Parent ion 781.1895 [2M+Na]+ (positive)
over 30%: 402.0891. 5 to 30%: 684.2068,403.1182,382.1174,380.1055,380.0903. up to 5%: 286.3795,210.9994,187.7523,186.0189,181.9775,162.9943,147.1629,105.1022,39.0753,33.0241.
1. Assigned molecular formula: C20H17N3O3S
2. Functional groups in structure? sulfone, benzene ring, pyridine
3. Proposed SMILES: Cc1ccc(S(=O)(=O)c2ccc(Cn3nc4ccccn4c3=O)cc2)cc1
4. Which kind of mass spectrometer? Bruker timsTOF Pro 2
5. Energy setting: 20 eV
6. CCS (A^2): 235.2
